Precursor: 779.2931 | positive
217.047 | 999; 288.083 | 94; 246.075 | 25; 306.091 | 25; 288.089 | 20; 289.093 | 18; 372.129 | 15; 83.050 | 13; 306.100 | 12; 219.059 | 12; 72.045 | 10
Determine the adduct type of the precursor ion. [2M+H]+
Which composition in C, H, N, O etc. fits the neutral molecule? C21H21F2NO4
Predicted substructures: carboxylic acid; amide; benzene ring; aryl fluoride
Annotated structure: O=C(O)CCN(C(=O)c1ccc(-c2ccc(F)cc2)cc1F)C1CCOCC1
Which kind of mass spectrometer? Bruker timsTOF Pro 2
Which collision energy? 60 eV
Collision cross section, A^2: 273.7
